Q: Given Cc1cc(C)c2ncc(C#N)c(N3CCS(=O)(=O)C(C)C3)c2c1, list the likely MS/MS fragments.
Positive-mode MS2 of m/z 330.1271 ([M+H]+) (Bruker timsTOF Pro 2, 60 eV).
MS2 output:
<ions>
  <p mz="168.068" intensity="0.168" assignment="C11H8N2+"/>
  <p mz="181.074" intensity="0.389" assignment="C12H9N2+"/>
  <p mz="182.082" intensity="0.676" assignment="C12H10N2+"/>
  <p mz="194.073" intensity="0.512"/>
  <p mz="195.085" intensity="0.942"/>
  <p mz="196.096" intensity="1.000"/>
  <p mz="197.103" intensity="0.550"/>
  <p mz="207.080" intensity="0.191"/>
  <p mz="208.088" intensity="0.612" assignment="C13H10N3+"/>
  <p mz="209.095" intensity="0.219"/>
  <p mz="209.108" intensity="0.246" assignment="C14H13N2+"/>
  <p mz="210.106" intensity="0.242"/>
  <p mz="211.121" intensity="0.158" assignment="C14H15N2+"/>
  <p mz="222.103" intensity="0.321" assignment="C14H12N3+"/>
  <p mz="223.111" intensity="0.167"/>
  <p mz="224.118" intensity="0.209" assignment="C14H14N3+"/>
</ions>
